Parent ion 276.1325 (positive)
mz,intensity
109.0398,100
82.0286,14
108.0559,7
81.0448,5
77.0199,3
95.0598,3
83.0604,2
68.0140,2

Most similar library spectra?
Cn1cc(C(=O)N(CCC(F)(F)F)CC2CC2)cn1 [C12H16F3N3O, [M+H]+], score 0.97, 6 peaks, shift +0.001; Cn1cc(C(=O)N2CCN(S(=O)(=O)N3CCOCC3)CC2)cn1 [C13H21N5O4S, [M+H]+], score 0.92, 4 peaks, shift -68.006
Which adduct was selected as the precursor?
[M+H]+
Formulas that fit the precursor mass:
C12H16F3N3O (+2.5 ppm), C10H13N9O (+3.3 ppm), C10H21F3NO2P (-3.5 ppm), C6H19ClFN7O2 (-7.5 ppm); 16 CHNOPSFCl formulas within 10 ppm
What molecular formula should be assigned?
C12H16F3N3O
Which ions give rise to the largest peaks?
109.0398 C5H5N2O+; 108.0559 C5H6N3+; 81.0448 C4H5N2+
What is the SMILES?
Cn1cc(C(=O)N(CCC(F)(F)F)C2CCC2)cn1
Instrument:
Bruker timsTOF Pro 2
Collision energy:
60 eV
Collision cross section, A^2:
154.9
